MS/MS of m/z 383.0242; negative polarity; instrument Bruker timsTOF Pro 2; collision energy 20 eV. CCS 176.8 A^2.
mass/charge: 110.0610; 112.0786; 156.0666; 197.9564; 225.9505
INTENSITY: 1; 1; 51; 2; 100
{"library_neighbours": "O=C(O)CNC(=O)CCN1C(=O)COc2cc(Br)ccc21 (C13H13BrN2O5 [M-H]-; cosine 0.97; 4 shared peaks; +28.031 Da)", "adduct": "[M-H]-", "neutral_mass": "384.0321", "formula": "C15H17BrN2O5", "fragments": "225.9505 C8H5BrNO2-; 156.0666 C7H10NO3-", "groups": "carboxylic acid, amide, lactam, benzene ring, aryl bromide", "smiles": "CC(C(=O)O)N(C)C(=O)CCN1C(=O)COc2cc(Br)ccc21"}
